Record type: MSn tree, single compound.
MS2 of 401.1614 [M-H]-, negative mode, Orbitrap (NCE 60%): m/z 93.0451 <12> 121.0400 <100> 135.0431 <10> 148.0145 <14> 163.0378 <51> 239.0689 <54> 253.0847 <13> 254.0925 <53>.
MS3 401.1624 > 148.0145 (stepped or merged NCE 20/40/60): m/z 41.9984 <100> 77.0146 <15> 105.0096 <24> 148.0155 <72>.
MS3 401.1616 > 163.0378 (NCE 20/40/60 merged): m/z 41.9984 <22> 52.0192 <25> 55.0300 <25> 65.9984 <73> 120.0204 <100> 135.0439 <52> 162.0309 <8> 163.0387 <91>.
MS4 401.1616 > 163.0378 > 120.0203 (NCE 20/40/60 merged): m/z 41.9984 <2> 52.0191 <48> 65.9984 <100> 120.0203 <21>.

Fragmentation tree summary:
C23H21N4O3- -(C16H16NO)-> C7H5N3O2- -(C2H3O)-> C5H2N3O-
FORMULA	C23H22N4O3
SMILES	CC(NC(=O)c1cn(C)c2c(=O)n(Cc3ccccc3)c(=O)[nH]c12)c1ccccc1
